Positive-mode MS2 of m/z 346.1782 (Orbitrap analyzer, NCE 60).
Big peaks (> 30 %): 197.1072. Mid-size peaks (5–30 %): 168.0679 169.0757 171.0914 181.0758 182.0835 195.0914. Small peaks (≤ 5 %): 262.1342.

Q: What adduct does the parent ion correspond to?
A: [M+H]+
Q: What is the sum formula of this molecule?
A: C19H19N7
Q: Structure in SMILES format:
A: c12ncnn1c(N1CCC(c3ccc4cccnc4n3)CC1)cc(C)n2
